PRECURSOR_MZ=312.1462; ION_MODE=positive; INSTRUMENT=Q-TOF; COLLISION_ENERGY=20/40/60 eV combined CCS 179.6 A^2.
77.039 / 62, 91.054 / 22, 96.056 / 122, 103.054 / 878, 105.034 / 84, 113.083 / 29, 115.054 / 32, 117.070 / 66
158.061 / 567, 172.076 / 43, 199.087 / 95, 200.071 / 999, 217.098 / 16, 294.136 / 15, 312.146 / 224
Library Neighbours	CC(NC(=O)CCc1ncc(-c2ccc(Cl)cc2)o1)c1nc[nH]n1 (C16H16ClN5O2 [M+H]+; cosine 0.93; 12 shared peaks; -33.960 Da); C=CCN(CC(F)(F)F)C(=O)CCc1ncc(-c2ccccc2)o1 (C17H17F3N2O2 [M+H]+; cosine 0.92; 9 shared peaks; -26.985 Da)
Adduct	[M+H]+
Neutral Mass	311.1382
Candidate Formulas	C16H17N5O2 (+2.2 ppm), C12H22FNO7 (+2.9 ppm), C15H22ClN3O2 (-3.6 ppm), C13H21N5O2S (-8.6 ppm), C14H27Cl2NO2 (-9.5 ppm); 28 CHNOPSFCl formulas within 10 ppm
Formula	C16H17N5O2
Precursor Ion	C16H18N5O2+
Fragments	200.071 C12H10NO2+, 199.087 C12H11N2O+, 158.061 C10H8NO+, 96.056 C4H6N3+, 77.039 C6H5+
Smiles	CC(NC(=O)CCc1ncc(-c2ccccc2)o1)c1nc[nH]n1
Name	3-(5-phenyl-1,3-oxazol-2-yl)-N-[1-(1H-1,2,4-triazol-3-yl)ethyl]propanamide
